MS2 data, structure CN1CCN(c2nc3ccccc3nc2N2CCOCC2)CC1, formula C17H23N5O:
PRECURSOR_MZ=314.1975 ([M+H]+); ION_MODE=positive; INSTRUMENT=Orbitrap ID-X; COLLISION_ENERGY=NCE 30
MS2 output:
{"productMz": [314.1975, 257.1398, 213.1137, 186.1027, 172.0870, 84.0808],
 "height": [7, 100, 9, 3, 36, 11],
 "assignment": ["C17H24N5O+", "C14H17N4O+", "C12H13N4+", "C11H12N3+", "C10H10N3+", "C5H10N+"]}
